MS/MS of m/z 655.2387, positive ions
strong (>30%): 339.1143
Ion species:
[2M+Na]+
Proposed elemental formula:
C17H20N2O2S
Parent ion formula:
C34H40N4NaO4S2+
Instrument:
Bruker timsTOF Pro 2
Energy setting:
60 eV
Collision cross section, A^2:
242.8
